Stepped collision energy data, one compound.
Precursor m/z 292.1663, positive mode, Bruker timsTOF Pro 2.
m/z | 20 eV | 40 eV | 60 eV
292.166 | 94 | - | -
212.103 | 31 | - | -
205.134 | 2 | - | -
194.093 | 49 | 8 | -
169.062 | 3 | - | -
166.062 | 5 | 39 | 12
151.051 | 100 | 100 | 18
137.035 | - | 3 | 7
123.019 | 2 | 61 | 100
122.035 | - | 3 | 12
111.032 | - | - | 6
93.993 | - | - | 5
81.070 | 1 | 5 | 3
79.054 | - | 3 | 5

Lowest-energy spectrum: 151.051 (C7H7N2O2+) on top. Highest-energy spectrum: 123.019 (C5H3N2O2+) on top.
Which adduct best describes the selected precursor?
[M+H]+
Key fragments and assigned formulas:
212.103 C9H14N3O3+; 194.093 C9H12N3O2+; 166.062 C7H8N3O2+; 151.051 C7H7N2O2+; 123.019 C5H3N2O2+; 122.035 C5H4N3O+
Determine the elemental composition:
C15H21N3O3
Annotated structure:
O=C(c1cnn2c1OCCC2)N1CCOCC12CCCC2
